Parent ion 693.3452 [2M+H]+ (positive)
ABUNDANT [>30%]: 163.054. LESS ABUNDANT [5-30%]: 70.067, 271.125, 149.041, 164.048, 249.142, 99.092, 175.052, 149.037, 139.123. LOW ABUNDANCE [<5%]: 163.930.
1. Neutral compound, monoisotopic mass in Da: 346.1675
2. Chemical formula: C14H26N4O4S
3. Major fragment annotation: 164.048 C4H10N3O2S+, 99.092 C5H11N2+, 70.067 C4H8N+
4. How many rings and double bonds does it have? 4
5. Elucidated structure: CN1CCN(S(=O)(=O)N2CCN(C(C(=O)O)C3CC3)CC2)CC1
6. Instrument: Bruker timsTOF Pro 2
7. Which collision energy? 60 eV
8. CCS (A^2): 256.2
